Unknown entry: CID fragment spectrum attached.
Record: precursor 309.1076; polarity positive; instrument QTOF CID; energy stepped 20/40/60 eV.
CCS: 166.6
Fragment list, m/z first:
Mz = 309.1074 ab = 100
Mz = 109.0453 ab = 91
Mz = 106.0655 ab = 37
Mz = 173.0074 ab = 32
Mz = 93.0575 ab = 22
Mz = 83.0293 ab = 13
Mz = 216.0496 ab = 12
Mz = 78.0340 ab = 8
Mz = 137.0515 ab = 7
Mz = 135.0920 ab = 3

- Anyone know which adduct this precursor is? [M+H]+
- Empirical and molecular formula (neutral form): C15H17FN2O2S
- What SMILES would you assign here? Cc1cc(S(=O)(=O)N(C)CCc2ccccn2)ccc1F
